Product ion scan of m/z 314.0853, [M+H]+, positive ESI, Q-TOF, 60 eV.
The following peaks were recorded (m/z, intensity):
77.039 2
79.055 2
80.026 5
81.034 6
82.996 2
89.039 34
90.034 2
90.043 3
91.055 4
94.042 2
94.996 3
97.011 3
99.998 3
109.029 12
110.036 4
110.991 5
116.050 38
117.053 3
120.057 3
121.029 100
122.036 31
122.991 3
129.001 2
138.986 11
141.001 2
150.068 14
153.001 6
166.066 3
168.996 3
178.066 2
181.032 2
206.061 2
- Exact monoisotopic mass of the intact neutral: 313.0773
- Parent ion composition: C17H16NO3S+
- Which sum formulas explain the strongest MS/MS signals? 150.068 C9H10O2+; 122.036 C7H6O2+; 121.029 C7H5O2+; 116.050 C8H6N+; 89.039 C7H5+
- Write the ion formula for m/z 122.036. C7H6O2+
- Name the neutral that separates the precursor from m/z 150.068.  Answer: C8H6NOS
- Which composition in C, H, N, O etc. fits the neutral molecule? C17H15NO3S
- Rings/DBs: 11
- Which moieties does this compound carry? nitrile; benzene ring
- Please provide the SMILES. N#Cc1ccc(CS(=O)c2ccc3c(c2)OCCCO3)cc1
